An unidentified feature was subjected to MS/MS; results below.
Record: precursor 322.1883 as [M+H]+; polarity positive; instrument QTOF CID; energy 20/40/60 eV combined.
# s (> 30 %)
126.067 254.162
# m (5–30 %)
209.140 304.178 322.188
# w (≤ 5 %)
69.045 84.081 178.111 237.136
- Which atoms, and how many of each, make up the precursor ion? C15H24N5O3+
- Main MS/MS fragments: 254.162 C11H20N5O2+, 209.140 C10H17N4O+, 126.067 C5H8N3O+
- What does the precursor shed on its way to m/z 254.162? C4H4O
- Based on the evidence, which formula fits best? C15H23N5O3
- Which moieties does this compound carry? amide; lactam
- Which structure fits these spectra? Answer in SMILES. Cn1nc(CN2CCCCC(NC(=O)C3CC3)C2=O)n(C)c1=O
- Identify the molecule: N-{1-[(1,4-dimethyl-5-oxo-4,5-dihydro-1H-1,2,4-triazol-3-yl)methyl]-2-oxoazepan-3-yl}cyclopropanecarboxamide
